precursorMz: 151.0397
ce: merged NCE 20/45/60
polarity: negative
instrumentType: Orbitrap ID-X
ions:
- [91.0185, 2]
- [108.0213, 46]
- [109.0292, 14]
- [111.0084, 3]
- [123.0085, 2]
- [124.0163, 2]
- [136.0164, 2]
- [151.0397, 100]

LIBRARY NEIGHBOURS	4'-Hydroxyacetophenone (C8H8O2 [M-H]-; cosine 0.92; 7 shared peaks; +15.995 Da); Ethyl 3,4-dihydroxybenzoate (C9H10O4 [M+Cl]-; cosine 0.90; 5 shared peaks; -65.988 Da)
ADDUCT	[M-H]-
CANDIDATE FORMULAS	C6H10F2S (-1.0 ppm), C8H8O3 (-2.4 ppm), C3H9ClN4O (+3.2 ppm)
FORMULA	C8H8O3
PRECURSOR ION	C8H7O3-
NAME	3',4'-Dihydroxyacetophenone
SMILES	CC(=O)c1ccc(O)c(O)c1
